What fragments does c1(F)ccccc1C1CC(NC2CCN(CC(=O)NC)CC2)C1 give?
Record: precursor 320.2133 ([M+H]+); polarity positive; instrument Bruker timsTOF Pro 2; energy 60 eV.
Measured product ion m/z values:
strong (>30%): 96.0813 [C6H10N+] 109.0453 [C7H6F+]
medium (5-30%): 84.0814 [C5H10N+] 124.0765 [C7H10NO+] 134.0532 [C9H7F+] 149.0765 [C10H10F+]
weak (<5%): 69.0707 [C5H9+] 80.0502 81.0580 [C5H7N+] 101.0716 [C4H9N2O+] 129.0703 [C10H9+]
CCS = 178.3
